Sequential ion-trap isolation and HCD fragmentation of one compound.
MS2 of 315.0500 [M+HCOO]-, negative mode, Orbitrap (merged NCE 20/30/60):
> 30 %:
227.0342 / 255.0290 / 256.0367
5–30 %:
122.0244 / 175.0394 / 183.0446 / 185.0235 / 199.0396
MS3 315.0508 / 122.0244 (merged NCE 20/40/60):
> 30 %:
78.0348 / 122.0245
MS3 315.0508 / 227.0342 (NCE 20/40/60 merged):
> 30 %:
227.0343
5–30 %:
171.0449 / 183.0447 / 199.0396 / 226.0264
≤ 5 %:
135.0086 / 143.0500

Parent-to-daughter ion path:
C16H11O7-, minus C3H4O3 gives C13H7O4-
1. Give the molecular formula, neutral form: C15H10O5
2. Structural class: Anthracenes / Anthraquinones
3. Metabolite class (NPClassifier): Polyketides / Polycyclic aromatic polyketides / Anthraquinones and anthrones
4. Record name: emodin
5. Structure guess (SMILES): Cc1cc(O)c2c(c1)C(=O)c1cc(O)cc(O)c1C2=O
6. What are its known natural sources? Senna alata, Cassia javanica, among others
